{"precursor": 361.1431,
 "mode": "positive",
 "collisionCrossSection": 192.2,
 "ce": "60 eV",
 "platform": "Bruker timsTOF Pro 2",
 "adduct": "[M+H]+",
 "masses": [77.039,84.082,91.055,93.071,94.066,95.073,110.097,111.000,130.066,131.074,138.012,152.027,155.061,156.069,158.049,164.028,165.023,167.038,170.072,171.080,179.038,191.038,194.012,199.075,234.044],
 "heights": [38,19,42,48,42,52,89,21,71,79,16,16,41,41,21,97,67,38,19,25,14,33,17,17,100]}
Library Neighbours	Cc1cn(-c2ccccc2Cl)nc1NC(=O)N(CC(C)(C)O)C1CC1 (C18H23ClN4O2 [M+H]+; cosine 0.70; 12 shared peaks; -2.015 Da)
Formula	C18H21ClN4O2
Fragments	234.044 C11H9ClN3O+; 156.069 C10H8N2+; 155.061 C10H7N2+; 110.097 C7H12N+; 95.073 C6H9N+; 94.066 C6H8N+; 93.071 C7H9+; 91.055 C7H7+
Rdbe	10
Groups	urea, benzene ring, pyrazole, aryl chloride
Smiles	Cc1cc(NC(=O)NC23CC2COC3(C)C)nn1-c1cccc(Cl)c1
Name	1-[1-(3-chlorophenyl)-5-methyl-1H-pyrazol-3-yl]-3-{2,2-dimethyl-3-oxabicyclo[3.1.0]hexan-1-yl}urea
